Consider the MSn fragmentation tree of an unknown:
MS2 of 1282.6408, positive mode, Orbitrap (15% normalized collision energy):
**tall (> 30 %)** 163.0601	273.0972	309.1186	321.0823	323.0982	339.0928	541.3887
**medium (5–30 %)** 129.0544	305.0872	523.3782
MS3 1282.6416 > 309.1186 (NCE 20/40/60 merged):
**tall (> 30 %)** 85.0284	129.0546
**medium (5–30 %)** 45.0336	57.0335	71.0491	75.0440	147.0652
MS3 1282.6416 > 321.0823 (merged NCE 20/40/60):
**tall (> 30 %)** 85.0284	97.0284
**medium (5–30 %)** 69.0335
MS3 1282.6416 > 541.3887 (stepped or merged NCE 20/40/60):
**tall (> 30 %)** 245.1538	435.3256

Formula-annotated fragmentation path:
C60H100NO28+ -(C48H79NO19)-> C12H21O9+
C60H100NO28+ -(C48H83NO18)-> C12H17O10+
C60H100NO28+ -(C26H47NO23)-> C34H53O5+
adduct: [M+NH4]+
formula: C60H96O28
class: Prenol lipids / Terpene glycosides
smiles: CC(=O)OC1C(OC(=O)C(C)C)C2(CO)C(CC1(C)C)C1=CCC3C4(C)CCC(OC5OC(C)C(OC6OC(C(=O)O)C(O)C(OC7OC(CO)C(O)C(O)C7OC7OC(CO)C(O)C(O)C7O)C6O)C(O)C5O)C(C)(C)C4CCC3(C)C1(C)C(O)C2O
